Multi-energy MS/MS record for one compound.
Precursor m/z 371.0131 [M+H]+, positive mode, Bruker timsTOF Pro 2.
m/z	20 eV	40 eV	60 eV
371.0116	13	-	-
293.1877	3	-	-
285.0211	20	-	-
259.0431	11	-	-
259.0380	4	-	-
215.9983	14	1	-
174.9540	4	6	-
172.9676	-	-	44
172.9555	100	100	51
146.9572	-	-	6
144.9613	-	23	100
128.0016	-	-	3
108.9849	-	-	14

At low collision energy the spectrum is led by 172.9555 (C7H3Cl2O+); at high energy, 144.9613 (C6H3Cl2+) takes over.
1. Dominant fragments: 215.9983 C9H8Cl2NO+; 172.9555 C7H3Cl2O+; 144.9613 C6H3Cl2+
2. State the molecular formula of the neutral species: C14H12Cl2N4O2S
3. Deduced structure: O=C(c1cc(Cl)cc(Cl)c1)N1CCN(C(=O)c2cnns2)CC1
